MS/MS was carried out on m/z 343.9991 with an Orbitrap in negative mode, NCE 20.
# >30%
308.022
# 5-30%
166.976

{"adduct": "[M+Cl]-", "candidate_formulas": "C12H6F3N5S (+0.3 ppm), C10H8F4N3O2P (+2.2 ppm), C16H8ClN3O2 (-2.6 ppm), C9H8ClN9S (-4.8 ppm); 35 CHNOPSFCl formulas within 5 ppm", "formula": "C12H6F3N5S", "fragments": "308.022 C12H5F3N5S-", "neutral_losses": "ClH (hydrogen chloride) to 308.022", "smiles": "FC(F)(F)c1nnc2sc(-c3c[nH]c4ccccc34)nn12", "name": "3-[3-(trifluoromethyl)[1,2,4]triazolo[3,4-b][1,3,4]thiadiazol-6-yl]-1H-indole"}
